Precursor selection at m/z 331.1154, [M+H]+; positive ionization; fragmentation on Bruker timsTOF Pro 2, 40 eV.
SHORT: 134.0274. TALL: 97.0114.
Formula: C14H22N2O3S2
Groups: amide; sulfonamide; thiophene
Smiles: CC(C)N(Cc1cccs1)C(=O)CCN1CCCS1(=O)=O
